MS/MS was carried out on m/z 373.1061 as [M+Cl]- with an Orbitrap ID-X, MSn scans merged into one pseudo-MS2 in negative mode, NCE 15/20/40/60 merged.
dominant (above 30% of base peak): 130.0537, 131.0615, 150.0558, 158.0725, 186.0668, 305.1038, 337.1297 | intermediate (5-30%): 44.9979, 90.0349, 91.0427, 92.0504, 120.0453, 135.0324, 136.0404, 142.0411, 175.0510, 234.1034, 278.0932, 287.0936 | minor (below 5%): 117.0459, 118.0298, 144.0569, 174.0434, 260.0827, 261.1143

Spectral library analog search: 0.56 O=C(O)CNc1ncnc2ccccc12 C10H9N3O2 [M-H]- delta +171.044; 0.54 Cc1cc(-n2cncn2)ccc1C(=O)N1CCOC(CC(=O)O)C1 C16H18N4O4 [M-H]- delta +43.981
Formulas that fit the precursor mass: C17H22O7 (+0.4 ppm), C10H19F5N4O3 (-3.1 ppm), C18H18N4O3 (-3.5 ppm); 30 CHNOPSFCl formulas within 5 ppm
What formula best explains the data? C18H18N4O3
Compound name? methyl 2-({[(1H-benzimidazol-1-ylmethyl)amino]acetyl}amino)benzoate
What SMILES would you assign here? COC(=O)c1ccccc1NC(=O)CNCn1cnc2ccccc21
